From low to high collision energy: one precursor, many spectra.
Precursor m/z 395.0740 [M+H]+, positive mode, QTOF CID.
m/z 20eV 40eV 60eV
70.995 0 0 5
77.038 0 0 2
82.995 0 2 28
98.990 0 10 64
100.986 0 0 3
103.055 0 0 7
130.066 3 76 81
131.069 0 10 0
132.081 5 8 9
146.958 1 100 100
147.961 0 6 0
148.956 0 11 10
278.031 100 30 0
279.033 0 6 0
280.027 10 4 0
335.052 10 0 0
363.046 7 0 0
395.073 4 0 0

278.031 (C13H12NO2S2+) rules the low-energy spectrum, and 146.958 (C4H3O2S2+) rules the high-energy one.
Formula	C17H18N2O5S2
Name	methyl 2-{[2-(thiophene-2-sulfonyl)-1,2,3,4-tetrahydroisoquinolin-3-yl]formamido}acetate
Smiles	COC(=O)CNC(=O)C1Cc2ccccc2CN1S(=O)(=O)c1cccs1
